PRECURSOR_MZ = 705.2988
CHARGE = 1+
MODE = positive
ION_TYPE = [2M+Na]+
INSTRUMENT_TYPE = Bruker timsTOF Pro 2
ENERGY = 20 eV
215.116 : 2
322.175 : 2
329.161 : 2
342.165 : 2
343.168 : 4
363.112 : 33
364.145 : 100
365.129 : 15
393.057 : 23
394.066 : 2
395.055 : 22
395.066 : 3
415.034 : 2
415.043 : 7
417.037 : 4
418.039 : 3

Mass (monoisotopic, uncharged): 341.1551. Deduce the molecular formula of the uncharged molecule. C16H21F2N3O3. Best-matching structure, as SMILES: O=C(NC1CCC(F)(F)CC1)N1CCN(C(=O)c2ccco2)CC1.
